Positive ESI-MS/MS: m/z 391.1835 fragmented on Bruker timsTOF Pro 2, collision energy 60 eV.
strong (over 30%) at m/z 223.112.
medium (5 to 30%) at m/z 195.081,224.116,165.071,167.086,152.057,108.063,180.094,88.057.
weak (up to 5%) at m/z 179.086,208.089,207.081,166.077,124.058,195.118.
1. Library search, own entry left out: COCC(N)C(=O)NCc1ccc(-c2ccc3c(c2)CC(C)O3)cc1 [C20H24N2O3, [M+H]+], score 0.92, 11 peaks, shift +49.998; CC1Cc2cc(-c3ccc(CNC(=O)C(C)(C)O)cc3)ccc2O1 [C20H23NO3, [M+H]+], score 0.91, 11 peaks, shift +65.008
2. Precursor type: [M+H]+
3. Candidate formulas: C21H24F2N2O3 (+1.9 ppm), C19H24ClFN6 (+7.0 ppm), C20H26N2O6 (-7.3 ppm), C19H32ClO4P (+9.1 ppm); 105 CHNOPSFCl formulas within 10 ppm
4. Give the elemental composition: C21H24F2N2O3
5. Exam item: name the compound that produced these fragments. 3-(2,2-difluoroethyl)-3-(2-hydroxyethyl)-1-{[4-(2-methyl-2,3-dihydro-1-benzofuran-5-yl)phenyl]methyl}urea
6. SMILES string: CC1Cc2cc(-c3ccc(CNC(=O)N(CCO)CC(F)F)cc3)ccc2O1
